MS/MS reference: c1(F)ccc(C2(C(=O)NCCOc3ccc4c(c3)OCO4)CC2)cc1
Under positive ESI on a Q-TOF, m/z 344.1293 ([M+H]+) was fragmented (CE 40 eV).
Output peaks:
135.0613 100 C9H8F+
206.0983 94 C12H13FNO+
115.0550 13
133.0456 6 C9H6F+
162.0718 5 C10H9FN+
109.0459 3 C7H6F+
178.0666 3 C10H9FNO+
163.0563 2 C10H8FO+
Ion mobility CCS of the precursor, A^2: 184.6
